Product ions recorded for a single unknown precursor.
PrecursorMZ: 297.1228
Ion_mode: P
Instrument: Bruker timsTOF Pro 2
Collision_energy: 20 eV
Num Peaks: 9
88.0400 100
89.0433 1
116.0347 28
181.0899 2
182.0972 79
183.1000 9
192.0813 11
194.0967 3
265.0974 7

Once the [M+H]+ adduct is accounted for, M = 297.1228 - 1.0073 = 296.1155 Da.
Within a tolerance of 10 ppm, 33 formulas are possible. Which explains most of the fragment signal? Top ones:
C9H20N4O5S +0.3 ppm, 100%
C11H17N6O2P +1.6 ppm, 99%
C17H16N2O3 -1.9 ppm, 99%
C10H13FN8O2 +3.3 ppm, 99%
C8H21N6O2PS -9.8 ppm, 100%
Rather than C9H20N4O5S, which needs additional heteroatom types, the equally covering C17H16N2O3 is selected (-1.9 ppm, RDBE 11).
Interpretation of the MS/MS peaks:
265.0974 C16H13N2O2+, loss of methanol (CH4O)
192.0813 C14H10N+, loss of C3H7NO3
182.0972 C13H12N+, loss of C4H5NO3
116.0347 C4H6NO3+, loss of C13H11N
88.0400 C3H6NO2+, loss of C14H11NO
What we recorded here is methyl N-{[(9H-fluoren-2-yl)carbamoyl]methyl}carbamate, with formula C17H16N2O3 and SMILES COC(=O)NCC(=O)Nc1ccc2c(c1)Cc1ccccc1-2.
